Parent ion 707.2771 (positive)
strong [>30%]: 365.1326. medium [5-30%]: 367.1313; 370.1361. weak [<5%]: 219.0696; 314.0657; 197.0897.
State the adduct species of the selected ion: [2M+Na]+
Neutral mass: 342.1436
Identify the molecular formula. C16H26N2O2S2
Determine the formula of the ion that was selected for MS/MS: C32H52N4NaO4S4+
Putative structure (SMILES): CSC1(CNC(=O)NC(C)Cc2ccc(C)s2)CCOCC1
Compound: 1-{[4-(methylsulfanyl)oxan-4-yl]methyl}-3-[1-(5-methylthiophen-2-yl)propan-2-yl]urea
MS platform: Bruker timsTOF Pro 2
Which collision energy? 60 eV
CCS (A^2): 255.8
